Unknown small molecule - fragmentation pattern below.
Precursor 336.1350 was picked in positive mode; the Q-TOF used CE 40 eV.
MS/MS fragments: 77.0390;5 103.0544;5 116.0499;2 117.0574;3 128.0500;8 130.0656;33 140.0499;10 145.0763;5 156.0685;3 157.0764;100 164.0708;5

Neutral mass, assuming [M+H]+: 336.1350 - 1.0073 = 335.1277 Da.
My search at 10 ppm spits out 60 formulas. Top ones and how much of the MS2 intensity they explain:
C16H18FN3O4 -1.2 ppm, 100%
C19H17N3O3 +2.2 ppm, 100%
C17H14FN7 -5.2 ppm, 97%
C13H18N7O2P +5.3 ppm, 100%
Equal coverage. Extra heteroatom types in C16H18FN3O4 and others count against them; C19H17N3O3 stands (+2.2 ppm, RDBE 13).
Going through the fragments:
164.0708 C9H10NO2+, loss of C10H8N2O
157.0764 C10H9N2+, loss of C9H9NO3
145.0763 C9H9N2+, loss of C10H9NO3
140.0499 C10H6N+, loss of C9H12N2O3
128.0500 C9H6N+, loss of C10H12N2O3
77.0390 C6H5+, loss of C13H13N3O3; phenyl
Likely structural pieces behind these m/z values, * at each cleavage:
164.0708 *CC(=O)Nc1ccc(C(*)=O)cc1
157.0764 *Cn1cc(-c2ccccc2)cn1
145.0763 *n1cc(-c2ccccc2)cn1
77.0390 *c1ccccc1
The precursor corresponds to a C19H17N3O3 species with structure COC(=O)c1ccc(NC(=O)Cn2cc(-c3ccccc3)cn2)cc1.
